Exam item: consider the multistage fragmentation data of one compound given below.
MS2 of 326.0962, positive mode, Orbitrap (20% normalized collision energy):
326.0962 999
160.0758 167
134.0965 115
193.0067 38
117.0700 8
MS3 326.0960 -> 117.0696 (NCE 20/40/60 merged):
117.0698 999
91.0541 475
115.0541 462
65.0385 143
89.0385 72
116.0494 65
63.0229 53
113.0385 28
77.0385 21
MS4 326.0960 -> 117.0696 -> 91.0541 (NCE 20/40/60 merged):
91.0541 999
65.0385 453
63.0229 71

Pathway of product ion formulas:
C17H16N3O2S+ -(C8H7N3O2S)-> C9H9+ -(C2H2)-> C7H7+
Ionized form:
[M+H]+
From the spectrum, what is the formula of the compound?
C17H15N3O2S
Molecule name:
1-(1,2,3,4-TETRAHYDROISOQUINOLIN-2-YL)-2-[5-(THIOPHEN-3-YL)-1,3,4-OXADIAZOL-2-YL]ETHAN-1-ONE
2D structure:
c12ccccc1CN(C(=O)Cc1nnc(-c3ccsc3)o1)CC2
